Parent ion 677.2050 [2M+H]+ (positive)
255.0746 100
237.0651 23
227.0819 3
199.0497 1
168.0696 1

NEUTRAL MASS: 338.0991
FORMULA: C15H13F3N4O2
FRAGMENTS: 227.0819 C13H11N2O2+
SMILES: Cc1nnc(C2CC(O)CN2c2ccc(C(F)(F)F)cc2C#N)o1
INSTRUMENT: Bruker timsTOF Pro 2
COLLISION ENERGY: 60 eV
CCS: 235.9
